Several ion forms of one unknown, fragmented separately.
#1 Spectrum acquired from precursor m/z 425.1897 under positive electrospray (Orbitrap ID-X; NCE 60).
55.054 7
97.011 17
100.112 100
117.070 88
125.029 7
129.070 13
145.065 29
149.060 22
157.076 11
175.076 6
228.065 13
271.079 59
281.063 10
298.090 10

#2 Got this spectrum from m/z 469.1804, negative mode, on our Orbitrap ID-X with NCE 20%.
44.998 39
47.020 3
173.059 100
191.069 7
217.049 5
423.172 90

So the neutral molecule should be 424.1824 from 425.1897 as [M+H]+; 424.1822 from 469.1804 as [M+HCOO]-.
Composition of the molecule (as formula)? C24H28N2O3S
Enter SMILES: Cc1cc(C)c2c(=O)cc(C(=O)NCC(c3cccs3)N3CCCCCC3)oc2c1
